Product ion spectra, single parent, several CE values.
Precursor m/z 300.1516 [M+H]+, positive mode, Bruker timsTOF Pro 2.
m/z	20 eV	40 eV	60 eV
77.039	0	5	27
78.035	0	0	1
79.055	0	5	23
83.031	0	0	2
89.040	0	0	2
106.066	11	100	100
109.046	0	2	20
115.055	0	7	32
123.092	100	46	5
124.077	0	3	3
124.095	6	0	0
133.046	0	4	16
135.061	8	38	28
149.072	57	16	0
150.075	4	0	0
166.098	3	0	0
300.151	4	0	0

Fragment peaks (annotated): 149.072 C8H9N2O+, 135.061 C9H8F+, 133.046 C9H6F+, 109.046 C7H6F+. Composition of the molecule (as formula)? C17H18FN3O. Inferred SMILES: Cc1ccnc(CNC(=O)NC2CCc3ccc(F)cc32)c1.
